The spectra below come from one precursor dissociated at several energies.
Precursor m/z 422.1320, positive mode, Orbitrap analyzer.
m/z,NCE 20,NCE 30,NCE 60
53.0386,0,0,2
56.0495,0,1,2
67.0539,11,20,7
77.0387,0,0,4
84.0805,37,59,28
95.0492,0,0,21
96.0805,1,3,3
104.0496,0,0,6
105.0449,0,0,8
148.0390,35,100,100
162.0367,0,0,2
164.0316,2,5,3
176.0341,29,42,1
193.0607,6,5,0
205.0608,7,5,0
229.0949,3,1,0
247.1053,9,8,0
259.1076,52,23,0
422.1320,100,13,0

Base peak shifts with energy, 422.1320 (C20H19F3N3O4+) first, then 148.0390 (C8H6NO2+) at the top of the ramp.
adduct: [M+H]+
fragments: 259.1076 C14H15N2O3+; 176.0341 C9H6NO3+; 148.0390 C8H6NO2+; 95.0492 C6H7O+; 84.0805 C5H10N+; 67.0539 C5H7+
formula: C20H18F3N3O4
smiles: O=C(Cn1c(=O)oc2ccccc21)N1CCC(COc2cccc(C(F)(F)F)n2)C1
